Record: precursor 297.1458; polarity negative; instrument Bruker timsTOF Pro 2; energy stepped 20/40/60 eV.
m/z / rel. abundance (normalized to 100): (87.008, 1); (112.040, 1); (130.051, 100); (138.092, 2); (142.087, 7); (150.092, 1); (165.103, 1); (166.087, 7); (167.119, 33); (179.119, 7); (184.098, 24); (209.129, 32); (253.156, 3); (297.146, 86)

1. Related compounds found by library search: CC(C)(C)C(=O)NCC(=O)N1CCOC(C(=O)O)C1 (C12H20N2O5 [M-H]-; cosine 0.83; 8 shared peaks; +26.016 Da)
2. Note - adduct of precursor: [M-H]-
3. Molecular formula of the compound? C14H22N2O5
4. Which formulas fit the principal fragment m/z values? 209.129 C11H17N2O2-; 184.098 C9H14NO3-; 179.119 C10H15N2O-; 167.119 C9H15N2O-; 130.051 C5H8NO3-
5. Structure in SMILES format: CC(=O)NC(C(=O)N1CCOC(C(=O)O)C1)C1CCCC1
